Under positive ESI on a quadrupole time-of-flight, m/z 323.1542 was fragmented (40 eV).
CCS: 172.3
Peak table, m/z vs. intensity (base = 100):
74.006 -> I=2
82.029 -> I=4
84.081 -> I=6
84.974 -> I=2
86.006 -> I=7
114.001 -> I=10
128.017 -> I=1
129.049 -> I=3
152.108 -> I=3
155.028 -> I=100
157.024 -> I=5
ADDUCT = [M+H]+
FORMULA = C15H22N4O2S
SMILES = C1CN(C(=O)C2CC2)CCC1NC(=O)c1c(C)nsc1NC
